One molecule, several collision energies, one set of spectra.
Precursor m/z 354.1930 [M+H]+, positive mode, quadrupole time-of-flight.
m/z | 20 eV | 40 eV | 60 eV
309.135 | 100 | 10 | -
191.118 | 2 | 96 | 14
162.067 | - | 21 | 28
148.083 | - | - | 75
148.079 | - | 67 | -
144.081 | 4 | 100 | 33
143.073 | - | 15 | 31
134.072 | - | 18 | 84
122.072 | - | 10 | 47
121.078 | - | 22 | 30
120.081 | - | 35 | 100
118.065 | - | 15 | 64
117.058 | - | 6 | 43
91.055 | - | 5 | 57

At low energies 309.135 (C17H17N4O2+) dominates the spectrum; 120.081 (C8H10N+) does so at high energies.
- Deduce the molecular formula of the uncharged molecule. C19H23N5O2
- Candidate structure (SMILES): Cc1ccc(C(=O)N(C)C)cc1NCc1cc(-c2cnn(C)c2C)no1
